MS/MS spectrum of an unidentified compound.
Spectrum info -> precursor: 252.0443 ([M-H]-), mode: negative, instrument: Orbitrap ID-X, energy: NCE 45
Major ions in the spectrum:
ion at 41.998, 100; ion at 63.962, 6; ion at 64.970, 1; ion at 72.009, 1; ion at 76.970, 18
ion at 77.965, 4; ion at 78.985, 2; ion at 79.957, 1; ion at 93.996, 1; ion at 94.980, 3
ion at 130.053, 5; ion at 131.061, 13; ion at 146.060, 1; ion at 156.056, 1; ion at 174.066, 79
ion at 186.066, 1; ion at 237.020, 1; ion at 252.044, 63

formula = C10H11N3O3S
smiles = c12cc(C(=O)NS(C)(=O)=O)ccc1n[nH]c2C
